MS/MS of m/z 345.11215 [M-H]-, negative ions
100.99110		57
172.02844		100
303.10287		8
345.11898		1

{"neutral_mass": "346.1197", "formula": "C17H19ClN4O2", "precursor_ion": "C17H18ClN4O2-", "fragments": "303.10287 C15H16ClN4O-, 172.02844 C6H7ClN3O-, 100.99110 C3H2ClN2-", "smiles": "CC(=O)N1CCC(NC(=O)CCn2cc(Cl)cn2)c2ccccc21", "instrument": "Orbitrap ID-X", "collision_energy": "NCE 30%"}
